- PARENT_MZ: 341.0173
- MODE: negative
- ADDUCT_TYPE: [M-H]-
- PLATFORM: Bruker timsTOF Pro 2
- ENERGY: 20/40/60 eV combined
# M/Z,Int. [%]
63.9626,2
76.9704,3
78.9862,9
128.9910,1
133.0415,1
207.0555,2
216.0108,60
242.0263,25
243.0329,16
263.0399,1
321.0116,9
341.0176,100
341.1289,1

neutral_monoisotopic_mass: 342.0241. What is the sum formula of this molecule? C14H12ClFN2O3S. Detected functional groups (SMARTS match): amide, aniline nitrogen, sulfonamide, benzene ring, aryl fluoride, aryl chloride. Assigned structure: O=S(C)(=O)Nc1ccc(NC(=O)c2ccc(Cl)cc2F)cc1.
